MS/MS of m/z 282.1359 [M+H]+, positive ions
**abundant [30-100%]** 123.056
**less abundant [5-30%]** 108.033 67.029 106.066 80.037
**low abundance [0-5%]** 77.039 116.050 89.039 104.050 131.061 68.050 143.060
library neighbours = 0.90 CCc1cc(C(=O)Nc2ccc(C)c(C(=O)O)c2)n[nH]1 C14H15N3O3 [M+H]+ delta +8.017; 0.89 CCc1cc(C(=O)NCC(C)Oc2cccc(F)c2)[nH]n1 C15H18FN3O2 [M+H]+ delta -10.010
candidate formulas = C12H16FN5O2 (-0.6 ppm), C13H20N3O2P (-2.5 ppm), C14H20ClN3O (-3.1 ppm), C15H15N5O (+3.4 ppm), C12H25ClNO2P (-9.0 ppm); 19 CHNOPSFCl formulas within 10 ppm
formula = C15H15N5O
precursor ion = C15H16N5O+
fragments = 123.056 C6H7N2O+, 80.037 C4H4N2+, 77.039 C6H5+, 67.029 C3H3N2+
diagnostic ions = 77.039 = phenyl
smiles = CCc1cc(C(=O)Nc2cnn(-c3ccccc3)c2)[nH]n1
name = 3-ethyl-N-(1-phenyl-1H-pyrazol-4-yl)-1H-pyrazole-5-carboxamide
instrument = Bruker timsTOF Pro 2
collision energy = 60 eV
ccs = 171.6
